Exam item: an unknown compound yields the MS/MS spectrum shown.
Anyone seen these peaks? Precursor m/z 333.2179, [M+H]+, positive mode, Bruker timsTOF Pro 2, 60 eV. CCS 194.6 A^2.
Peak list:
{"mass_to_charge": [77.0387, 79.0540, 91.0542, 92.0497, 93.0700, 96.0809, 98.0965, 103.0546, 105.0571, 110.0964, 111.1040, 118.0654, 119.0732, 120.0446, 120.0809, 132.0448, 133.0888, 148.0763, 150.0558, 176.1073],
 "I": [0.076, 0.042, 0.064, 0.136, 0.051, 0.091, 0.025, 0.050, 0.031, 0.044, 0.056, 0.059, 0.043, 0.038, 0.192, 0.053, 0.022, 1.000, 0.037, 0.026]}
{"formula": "C19H28N2O3", "smiles": "C(C)N(CC)c1ccc(C(=O)OCC(=O)N2CCC(C)CC2)cc1"}
